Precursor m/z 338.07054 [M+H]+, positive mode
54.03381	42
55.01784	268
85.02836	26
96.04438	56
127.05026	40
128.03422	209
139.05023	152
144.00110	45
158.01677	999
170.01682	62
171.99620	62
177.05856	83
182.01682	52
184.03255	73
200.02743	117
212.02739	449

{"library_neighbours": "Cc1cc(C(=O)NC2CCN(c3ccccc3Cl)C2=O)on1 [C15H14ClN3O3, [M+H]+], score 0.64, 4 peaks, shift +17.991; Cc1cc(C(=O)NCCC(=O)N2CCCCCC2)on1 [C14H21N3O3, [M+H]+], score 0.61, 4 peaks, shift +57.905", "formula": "C15H13ClFN3O3", "precursor_ion": "C15H14ClFN3O3+", "smiles": "Cc1cc(C(=O)N2CC(C(=O)Nc3ccc(F)c(Cl)c3)C2)no1", "instrument": "Orbitrap ID-X", "collision_energy": "30% (normalized)"}
